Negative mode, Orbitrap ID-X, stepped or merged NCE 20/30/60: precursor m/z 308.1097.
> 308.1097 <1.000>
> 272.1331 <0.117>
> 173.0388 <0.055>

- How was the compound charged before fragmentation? [M+Cl]-
- From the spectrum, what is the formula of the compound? C11H17F2N5O
- Major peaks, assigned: 272.1331 C11H16F2N5O-
- Structure, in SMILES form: Cn1nncc1CNC(=O)NC1CCC(F)(F)CC1
